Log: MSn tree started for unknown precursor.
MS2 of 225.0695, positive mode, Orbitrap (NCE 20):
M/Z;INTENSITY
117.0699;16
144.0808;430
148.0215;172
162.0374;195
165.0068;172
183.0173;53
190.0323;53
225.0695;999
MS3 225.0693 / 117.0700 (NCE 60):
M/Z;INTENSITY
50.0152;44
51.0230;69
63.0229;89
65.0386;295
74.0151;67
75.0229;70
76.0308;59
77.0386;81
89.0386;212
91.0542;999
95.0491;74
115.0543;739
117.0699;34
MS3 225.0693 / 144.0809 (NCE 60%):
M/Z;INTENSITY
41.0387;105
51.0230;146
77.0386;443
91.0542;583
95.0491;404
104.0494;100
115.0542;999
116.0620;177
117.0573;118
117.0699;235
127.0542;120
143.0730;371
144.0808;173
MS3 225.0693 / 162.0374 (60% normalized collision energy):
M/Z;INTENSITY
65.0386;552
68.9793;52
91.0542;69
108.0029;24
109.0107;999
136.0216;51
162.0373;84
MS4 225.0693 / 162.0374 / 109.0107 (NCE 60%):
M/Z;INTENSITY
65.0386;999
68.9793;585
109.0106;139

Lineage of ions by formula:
C10H13N2O2S+, minus CH4N2O2S gives C9H9+
C10H13N2O2S+, minus H3NO2S gives C10H10N+
C10H13N2O2S+, minus CH5NO2 gives C9H8NS+, minus C3H3N gives C6H5S+
- Which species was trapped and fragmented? [M+H]+
- Candidate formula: C10H12N2O2S
- Canonical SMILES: O=S1(=O)NC2CCCN2c2ccccc21
